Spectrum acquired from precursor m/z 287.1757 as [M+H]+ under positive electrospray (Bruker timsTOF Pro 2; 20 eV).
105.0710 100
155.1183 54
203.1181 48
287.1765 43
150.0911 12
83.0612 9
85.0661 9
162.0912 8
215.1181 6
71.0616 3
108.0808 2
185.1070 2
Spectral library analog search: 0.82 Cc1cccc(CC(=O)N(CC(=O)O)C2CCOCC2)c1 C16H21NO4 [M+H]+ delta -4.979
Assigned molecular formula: C17H22N2O2
Fragment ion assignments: 215.1181 C13H15N2O+, 203.1181 C12H15N2O+, 162.0912 C10H12NO+, 155.1183 C8H15N2O+, 150.0911 C9H12NO+, 105.0710 C8H9+, 85.0661 C5H9O+, 83.0612 C4H7N2+
Rings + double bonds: 8
Compound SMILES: Cc1cccc(CC(=O)N(CCC#N)C2CCOCC2)c1
